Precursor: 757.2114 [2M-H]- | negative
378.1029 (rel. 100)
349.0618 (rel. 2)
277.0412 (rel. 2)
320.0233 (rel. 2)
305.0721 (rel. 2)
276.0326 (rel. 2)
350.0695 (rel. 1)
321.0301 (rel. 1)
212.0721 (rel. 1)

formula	C18H21NO6S
fragments	378.1029 C18H20NO6S-
smiles	CCOc1cc(S(=O)(=O)Nc2cccc(C(=O)O)c2)c(OCC)cc1C
name	3-(2,5-diethoxy-4-methylbenzenesulfonamido)benzoic acid
instrument	Bruker timsTOF Pro 2
collision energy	stepped 20/40/60 eV
ccs	259.2
